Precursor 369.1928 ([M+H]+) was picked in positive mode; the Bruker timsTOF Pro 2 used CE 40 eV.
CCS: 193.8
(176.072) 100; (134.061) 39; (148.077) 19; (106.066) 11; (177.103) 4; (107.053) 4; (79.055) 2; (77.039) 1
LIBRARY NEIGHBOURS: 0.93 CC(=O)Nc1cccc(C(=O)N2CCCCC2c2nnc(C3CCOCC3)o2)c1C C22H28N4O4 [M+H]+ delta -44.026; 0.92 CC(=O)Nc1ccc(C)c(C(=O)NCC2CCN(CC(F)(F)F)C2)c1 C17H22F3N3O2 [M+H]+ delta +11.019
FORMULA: C20H24N4O3
FRAGMENTS: 177.103 C10H13N2O+; 176.072 C10H10NO2+; 148.077 C9H10NO+; 134.061 C8H8NO+; 106.066 C7H8N+
RDBE: 11
NAME: 3-acetamido-2-methyl-N-{[6-(morpholin-4-yl)pyridin-2-yl]methyl}benzamide
SMILES: CC(=O)Nc1cccc(C(=O)NCc2cccc(N3CCOCC3)n2)c1C
